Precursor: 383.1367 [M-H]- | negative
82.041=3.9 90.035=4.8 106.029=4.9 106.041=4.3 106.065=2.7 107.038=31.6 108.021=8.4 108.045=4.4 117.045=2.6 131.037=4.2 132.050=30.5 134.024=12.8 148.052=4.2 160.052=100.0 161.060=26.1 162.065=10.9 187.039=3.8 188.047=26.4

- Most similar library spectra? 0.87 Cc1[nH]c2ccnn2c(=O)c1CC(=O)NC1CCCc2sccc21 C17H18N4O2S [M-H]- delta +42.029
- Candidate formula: C19H20N4O5
- Main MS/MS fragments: 188.047 C9H6N3O2-; 161.060 C10H9O2-; 160.052 C8H6N3O-; 134.024 C7H4NO2-; 106.029 C6H4NO-
- Does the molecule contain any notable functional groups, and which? carboxylic acid, amide, benzene ring, pyrazole, pyrimidine
- Give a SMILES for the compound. Cc1[nH]c2ccnn2c(=O)c1CC(=O)Nc1ccc(OCCCC(=O)O)cc1
- So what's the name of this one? 4-[4-(2-{5-methyl-7-oxo-4H,7H-pyrazolo[1,5-a]pyrimidin-6-yl}acetamido)phenoxy]butanoic acid
- MS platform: Bruker timsTOF Pro 2
- Which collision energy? 60 eV
- Collision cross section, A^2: 182.6
